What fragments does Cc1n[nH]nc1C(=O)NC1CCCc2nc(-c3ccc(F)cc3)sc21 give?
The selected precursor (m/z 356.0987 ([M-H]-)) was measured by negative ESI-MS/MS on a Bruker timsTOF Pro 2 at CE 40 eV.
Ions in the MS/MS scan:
high (over 30%) at m/z 82.0403 [C3H4N3-], 218.0438 [C12H9FNS-], 356.0979 [C17H15FN5OS-].
mid (5 to 30%) at m/z 109.0272 [C4H3N3O-], 110.0356 [C4H4N3O-], 245.0564 [C13H10FN2S-], 247.0710 [C13H12FN2S-], 315.0729 [C15H12FN4OS-].
